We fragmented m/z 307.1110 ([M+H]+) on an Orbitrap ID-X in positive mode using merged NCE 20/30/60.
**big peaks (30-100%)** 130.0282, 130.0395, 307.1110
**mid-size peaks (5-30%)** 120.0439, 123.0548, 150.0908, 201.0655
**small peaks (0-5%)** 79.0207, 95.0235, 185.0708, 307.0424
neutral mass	306.1038
formula	C15H18N2O3S
fragments	130.0282 C8H4NO+; 120.0439 C7H6NO+
groups	amide, sulfone, nitrile, benzene ring
smiles	S(=O)(=O)(CC(C)C)C1CN(C(=O)c2ccc(C#N)cc2)C1
